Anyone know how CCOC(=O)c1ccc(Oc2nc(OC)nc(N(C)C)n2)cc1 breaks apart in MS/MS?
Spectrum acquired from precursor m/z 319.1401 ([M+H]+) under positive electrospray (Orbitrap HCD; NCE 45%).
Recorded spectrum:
319.1404	12	C15H19N4O4+
291.1092	100	C13H15N4O4+
219.1131	4
191.0815	41
189.0295	4
178.0500	10
171.0878	4	C6H11N4O2+
163.0264	7
96.0555	15
85.0759	22
83.0239	8
71.0603	29
